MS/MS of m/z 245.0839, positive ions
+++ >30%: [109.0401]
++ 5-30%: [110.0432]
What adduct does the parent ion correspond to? [M+H]+. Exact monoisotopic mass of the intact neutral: 244.0760. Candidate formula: C12H9FN4O. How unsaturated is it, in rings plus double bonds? 10. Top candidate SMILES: Cc1cc(-c2nc(-c3ccccc3F)no2)[nH]n1. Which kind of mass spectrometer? Bruker timsTOF Pro 2. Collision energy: stepped 20/40/60 eV. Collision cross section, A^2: 146.7.
